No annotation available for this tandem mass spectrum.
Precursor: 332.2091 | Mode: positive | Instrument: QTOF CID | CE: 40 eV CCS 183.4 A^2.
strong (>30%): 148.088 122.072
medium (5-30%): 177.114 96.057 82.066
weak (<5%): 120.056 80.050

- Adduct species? [M+H]+
- Monoisotopic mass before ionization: 331.2008
- m/z 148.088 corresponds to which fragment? C8H10N3+
- Empirical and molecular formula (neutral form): C17H25N5O2
- Which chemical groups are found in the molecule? amide, tertiary amine, aniline nitrogen, piperazine, morpholine
- Structure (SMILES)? O=C(CN1CCN(c2cccnn2)CC1)N1CCOCC1C1CC1
